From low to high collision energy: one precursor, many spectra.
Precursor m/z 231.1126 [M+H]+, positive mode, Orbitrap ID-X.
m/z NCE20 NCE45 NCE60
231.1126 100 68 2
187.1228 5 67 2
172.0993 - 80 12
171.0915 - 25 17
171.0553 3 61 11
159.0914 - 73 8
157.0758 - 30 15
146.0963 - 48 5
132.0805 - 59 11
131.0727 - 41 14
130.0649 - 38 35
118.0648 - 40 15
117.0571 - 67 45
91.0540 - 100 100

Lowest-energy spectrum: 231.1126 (C13H15N2O2+) on top. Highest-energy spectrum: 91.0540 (C7H7+) on top.
1. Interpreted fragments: 187.1228 C12H15N2+; 172.0993 C11H12N2+; 171.0915 C11H11N2+; 171.0553 C10H7N2O+; 159.0914 C10H11N2+; 157.0758 C10H9N2+; 91.0540 C7H7+
2. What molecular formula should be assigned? C13H14N2O2
3. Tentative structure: CCc1c(C(=O)O)cnn1-c1ccccc1C
